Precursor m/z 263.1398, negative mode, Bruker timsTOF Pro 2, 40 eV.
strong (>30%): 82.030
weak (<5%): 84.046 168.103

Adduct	[M-H]-
Formula	C14H20N2O3
Fragments	168.103 C9H14NO2-, 82.030 C4H4NO-
Groups	carboxylic acid; tertiary amine; pyrrolidine
Smiles	Cc1cc(CN2C(C(=O)O)CC3CCCCC32)no1
